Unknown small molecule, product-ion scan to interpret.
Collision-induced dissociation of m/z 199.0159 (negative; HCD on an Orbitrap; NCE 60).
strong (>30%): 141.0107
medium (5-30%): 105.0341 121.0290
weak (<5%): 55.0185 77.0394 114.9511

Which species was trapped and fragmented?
[M-H]-
Mass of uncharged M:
200.0240
Composition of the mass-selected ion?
C9H8ClO3-
Annotated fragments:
141.0107 C7H6ClO-, 121.0290 C7H5O2-, 105.0341 C7H5O-
The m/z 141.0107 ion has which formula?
C7H6ClO-
Loss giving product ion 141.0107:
C2H2O2
Which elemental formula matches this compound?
C9H9ClO3
Unsaturation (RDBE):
5
Class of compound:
Benzene and substituted derivatives / Phenoxyacetic acid derivatives
Does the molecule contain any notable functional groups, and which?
carboxylic acid, benzene ring, aryl chloride
Annotated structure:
Cc1cc(Cl)ccc1OCC(=O)O
Title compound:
MCPA
